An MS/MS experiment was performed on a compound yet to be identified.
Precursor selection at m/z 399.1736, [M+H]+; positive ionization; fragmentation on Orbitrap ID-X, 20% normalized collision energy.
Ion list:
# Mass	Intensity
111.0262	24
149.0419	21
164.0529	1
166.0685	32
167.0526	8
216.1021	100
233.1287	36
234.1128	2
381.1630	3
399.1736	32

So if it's [M+H]+, the molecule itself is 399.1736 - 1.0073 = 398.1663 Da.
Taking C22H26N2O3S from the 59 candidates at 5 ppm (-0.2 ppm error, RDBE 11).
Taking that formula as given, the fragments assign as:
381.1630 C22H25N2O2S+, loss of water (H2O)
233.1287 C13H17N2O2+, loss of C9H10OS
216.1021 C13H14NO2+, loss of C9H13NOS
167.0526 C9H11OS+, loss of C13H16N2O2
166.0685 C9H12NS+, loss of C13H15NO3
149.0419 C9H9S+, loss of C13H18N2O3
111.0262 C6H7S+, loss of C16H20N2O3
Here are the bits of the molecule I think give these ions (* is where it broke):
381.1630 *CCc1sccc1C(*)(C)CNC(=O)c1ccc(CN2CCCCC2=O)cc1
233.1287 *NC(=O)c1ccc(CN2CCCCC2=O)cc1
216.1021 *C(=O)c1ccc(CN2CCCCC2=O)cc1
167.0526 *CC1(C)OCCc2sccc21
The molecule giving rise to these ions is CC1(CNC(=O)c2ccc(CN3CCCCC3=O)cc2)OCCc2sccc21 (C22H26N2O3S).
